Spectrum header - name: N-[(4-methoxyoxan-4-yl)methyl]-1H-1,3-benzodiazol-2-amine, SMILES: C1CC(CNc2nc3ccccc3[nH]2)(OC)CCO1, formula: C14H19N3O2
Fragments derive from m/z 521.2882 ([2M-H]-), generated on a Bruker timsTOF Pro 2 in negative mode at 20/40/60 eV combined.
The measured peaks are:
131.049; 128
198.105; 47
199.104; 47
210.103; 66
228.114; 192
260.139; 999
Ion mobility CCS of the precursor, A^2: 226.2
